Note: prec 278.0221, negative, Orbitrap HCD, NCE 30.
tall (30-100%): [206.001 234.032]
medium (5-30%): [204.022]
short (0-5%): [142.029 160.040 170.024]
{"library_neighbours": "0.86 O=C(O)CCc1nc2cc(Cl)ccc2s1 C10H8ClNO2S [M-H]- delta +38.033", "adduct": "[M-H]-", "candidate_formulas": "C7H2F5N7 (+0.7 ppm), C17H4F3N (-0.7 ppm), C13H10ClNO4 (-1.6 ppm), C7H10F4NO4P (+3.7 ppm); 22 CHNOPSFCl formulas within 5 ppm", "formula": "C13H10ClNO4", "precursor_ion": "C13H9ClNO4-", "groups": "carboxylic acid; benzene ring; aryl chloride", "smiles": "O=C(O)c1c[nH]cc1-c1cc(Cl)c2c(c1)OCCO2"}
